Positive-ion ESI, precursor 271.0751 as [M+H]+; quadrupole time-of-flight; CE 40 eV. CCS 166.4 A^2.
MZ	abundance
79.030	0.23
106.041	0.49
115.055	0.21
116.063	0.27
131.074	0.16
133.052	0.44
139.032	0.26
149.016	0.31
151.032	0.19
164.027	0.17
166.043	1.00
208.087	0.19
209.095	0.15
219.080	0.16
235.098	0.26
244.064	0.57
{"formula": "C14H11ClN4", "precursor_ion": "C14H12ClN4+", "smiles": "N#Cc1nccnc1N1CCc2cc(Cl)ccc2C1"}
